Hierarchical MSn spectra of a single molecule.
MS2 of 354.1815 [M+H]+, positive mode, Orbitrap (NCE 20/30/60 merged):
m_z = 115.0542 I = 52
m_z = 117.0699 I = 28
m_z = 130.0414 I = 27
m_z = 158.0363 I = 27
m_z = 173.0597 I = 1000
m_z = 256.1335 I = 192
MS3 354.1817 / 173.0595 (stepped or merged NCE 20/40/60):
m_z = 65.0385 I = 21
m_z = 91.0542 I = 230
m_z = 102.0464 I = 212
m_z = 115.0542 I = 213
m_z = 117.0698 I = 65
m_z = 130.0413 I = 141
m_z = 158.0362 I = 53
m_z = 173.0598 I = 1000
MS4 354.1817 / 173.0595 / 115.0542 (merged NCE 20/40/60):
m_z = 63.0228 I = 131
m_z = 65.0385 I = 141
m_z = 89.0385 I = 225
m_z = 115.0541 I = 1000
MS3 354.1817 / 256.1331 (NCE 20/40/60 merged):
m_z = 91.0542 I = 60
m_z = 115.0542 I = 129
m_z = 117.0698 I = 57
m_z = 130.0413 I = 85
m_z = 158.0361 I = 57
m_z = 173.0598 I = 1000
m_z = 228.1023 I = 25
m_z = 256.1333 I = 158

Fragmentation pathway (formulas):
C20H24N3O3+, minus C9H15N3O gives C11H9O2+, minus C2H2O2 gives C9H7+
C20H24N3O3+, minus C4H6N2O gives C16H18NO2+
FORMULA: C20H23N3O3
SMILES: CCc1ccc2occ(C(=O)N3CCCCC3c3noc(CC)n3)c2c1
